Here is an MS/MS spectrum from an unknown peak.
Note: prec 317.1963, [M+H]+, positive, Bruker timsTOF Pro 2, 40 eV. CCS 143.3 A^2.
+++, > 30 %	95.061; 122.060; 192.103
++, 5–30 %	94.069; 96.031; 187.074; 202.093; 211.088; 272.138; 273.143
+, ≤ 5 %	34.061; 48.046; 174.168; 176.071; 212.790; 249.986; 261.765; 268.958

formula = C17H24N4O2
smiles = C1CC(n2c(C)cc(C(=O)N(C)Cc3nccn3C)c2C)CO1
name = N,2,5-trimethyl-N-[(1-methyl-1H-imidazol-2-yl)methyl]-1-(oxolan-3-yl)-1H-pyrrole-3-carboxamide
